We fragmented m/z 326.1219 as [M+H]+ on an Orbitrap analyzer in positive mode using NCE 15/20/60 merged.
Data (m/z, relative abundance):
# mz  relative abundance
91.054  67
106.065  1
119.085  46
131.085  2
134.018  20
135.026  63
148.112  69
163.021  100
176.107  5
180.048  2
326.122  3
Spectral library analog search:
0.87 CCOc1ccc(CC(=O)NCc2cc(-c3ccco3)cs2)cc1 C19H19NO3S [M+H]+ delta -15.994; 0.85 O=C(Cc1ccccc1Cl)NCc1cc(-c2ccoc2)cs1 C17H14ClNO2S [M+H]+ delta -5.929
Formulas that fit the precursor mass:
C14H14F3N5O (-1.3 ppm), C19H19NO2S (+3.0 ppm), C11H24ClN5S2 (-4.7 ppm); 23 CHNOPSFCl formulas within 5 ppm
Candidate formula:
C19H19NO2S
PRECURSOR_FORMULA:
C19H20NO2S+
Give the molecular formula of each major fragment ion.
163.021 C9H7OS+; 148.112 C10H14N+; 91.054 C7H7+
What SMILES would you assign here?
CCC(C(=O)NCc1cc(-c2ccoc2)cs1)c1ccccc1
